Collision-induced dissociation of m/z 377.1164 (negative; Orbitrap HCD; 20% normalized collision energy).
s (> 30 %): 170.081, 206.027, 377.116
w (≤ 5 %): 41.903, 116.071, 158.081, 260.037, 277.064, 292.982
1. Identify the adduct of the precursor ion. [M-H]-
2. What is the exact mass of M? 378.1249
3. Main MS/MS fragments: 277.064 C13H13N2O3S-, 206.027 C10H8NO2S-, 170.081 C8H12NO3-, 116.071 C5H10NO2-
4. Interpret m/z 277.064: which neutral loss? C5H8O2
5. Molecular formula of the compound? C18H22N2O5S
6. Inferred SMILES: c1cccc2ccc(S(=O)(=O)NCCC(=O)NCC(C)(C)C(=O)O)cc12
